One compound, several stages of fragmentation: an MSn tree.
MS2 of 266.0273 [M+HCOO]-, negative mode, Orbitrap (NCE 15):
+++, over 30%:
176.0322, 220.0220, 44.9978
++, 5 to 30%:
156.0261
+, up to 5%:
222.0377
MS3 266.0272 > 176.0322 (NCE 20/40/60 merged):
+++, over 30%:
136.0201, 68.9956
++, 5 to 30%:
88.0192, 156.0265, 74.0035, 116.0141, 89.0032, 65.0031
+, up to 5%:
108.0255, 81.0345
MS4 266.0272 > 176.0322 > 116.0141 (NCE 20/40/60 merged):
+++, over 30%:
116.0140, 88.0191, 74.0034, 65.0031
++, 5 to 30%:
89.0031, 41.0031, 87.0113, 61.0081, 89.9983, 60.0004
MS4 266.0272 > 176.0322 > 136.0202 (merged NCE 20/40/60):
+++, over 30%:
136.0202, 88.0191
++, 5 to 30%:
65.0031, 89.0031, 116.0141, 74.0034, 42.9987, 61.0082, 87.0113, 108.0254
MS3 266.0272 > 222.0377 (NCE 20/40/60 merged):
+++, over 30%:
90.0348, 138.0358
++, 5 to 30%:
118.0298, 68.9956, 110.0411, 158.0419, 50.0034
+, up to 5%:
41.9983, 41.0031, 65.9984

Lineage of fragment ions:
C9H7F3NO5- -(C2H2O4)-> C7H5F3NO- -(F3H3)-> C7H2NO-
C9H7F3NO5- -(C2H2O4)-> C7H5F3NO- -(F2H2)-> C7H3FNO-
C9H7F3NO5- -(CO2)-> C8H7F3NO3-
Question: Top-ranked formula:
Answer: C8H6F3NO3
Question: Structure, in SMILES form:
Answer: O=C(O)c1cccn(CC(F)(F)F)c1=O
